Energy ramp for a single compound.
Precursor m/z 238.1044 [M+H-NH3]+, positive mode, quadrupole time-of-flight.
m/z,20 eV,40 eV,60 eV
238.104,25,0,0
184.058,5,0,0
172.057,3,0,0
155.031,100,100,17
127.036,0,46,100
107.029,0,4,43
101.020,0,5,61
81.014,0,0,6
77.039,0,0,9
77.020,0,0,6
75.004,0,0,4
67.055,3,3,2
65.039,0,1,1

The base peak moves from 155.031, C8H5F2O+, at the lowest energy to 127.036, C7H5F2+, at the highest.
formula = C13H16F2N2O
smiles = Cc1cc(F)c(C(=O)NCC2CC(N)C2)cc1F
